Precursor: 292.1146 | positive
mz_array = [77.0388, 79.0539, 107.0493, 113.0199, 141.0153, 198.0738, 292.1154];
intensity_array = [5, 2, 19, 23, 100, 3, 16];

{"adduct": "[M+H]+", "formula": "C16H15F2NO2", "precursor_ion": "C16H16F2NO2+", "fragments": "141.0153 C7H3F2O+; 113.0199 C6H3F2+; 107.0493 C7H7O+; 77.0388 C6H5+", "diagnostic_ions": "107.0493 = hydroxybenzyl; 77.0388 = phenyl", "name": "2,4-difluoro-N-[3-(4-hydroxyphenyl)propyl]benzamide", "smiles": "O=C(NCCCc1ccc(O)cc1)c1ccc(F)cc1F", "instrument": "Bruker timsTOF Pro 2", "collision_energy": "20/40/60 eV combined", "ccs": "158.0"}
